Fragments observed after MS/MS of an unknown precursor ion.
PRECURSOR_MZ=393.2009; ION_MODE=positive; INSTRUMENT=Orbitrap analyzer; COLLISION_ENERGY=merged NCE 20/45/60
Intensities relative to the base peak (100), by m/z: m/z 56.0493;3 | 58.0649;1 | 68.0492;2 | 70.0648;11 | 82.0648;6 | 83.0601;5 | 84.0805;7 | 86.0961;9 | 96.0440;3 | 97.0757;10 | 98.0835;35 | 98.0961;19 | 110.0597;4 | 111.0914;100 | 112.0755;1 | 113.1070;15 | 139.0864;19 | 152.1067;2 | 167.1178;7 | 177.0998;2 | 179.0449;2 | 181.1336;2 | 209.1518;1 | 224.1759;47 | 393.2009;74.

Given [M+Na]+, one obtains M = 393.2009 - 22.9892 = 370.2117 Da.
Tolerance 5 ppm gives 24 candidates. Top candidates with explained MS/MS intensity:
C19H26N6O2 -0.1 ppm, 100%
C16H27FN6O3 -3.2 ppm, 100%
C14H26F4N6O +3.4 ppm, 100%
Equal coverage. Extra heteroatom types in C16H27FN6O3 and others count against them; C19H26N6O2 stands (-0.1 ppm, RDBE 10).
Which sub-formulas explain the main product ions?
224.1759 C12H22N3O+, loss of C7H4N3NaO
139.0864 C7H11N2O+, loss of C12H15N4NaO
113.1070 C6H13N2+, loss of C13H13N4NaO2
111.0914 C6H11N2+, loss of C13H15N4NaO2
98.0961 C6H12N+, loss of C13H14N5NaO2
98.0835 C5H10N2+, loss of C14H16N4NaO2
70.0648 C4H8N+, loss of C15H18N5NaO2
Candidate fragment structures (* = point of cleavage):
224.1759 *CN1CCN(CC(=O)N2CCCCC2)CC1
113.1070 *CN1CCN(C*)CC1
111.0914 *CN1CCN(C*)CC1
We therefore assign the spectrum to O=C(CN1CCN(Cc2nc(-c3ccccn3)no2)CC1)N1CCCCC1, a compound of formula C19H26N6O2.
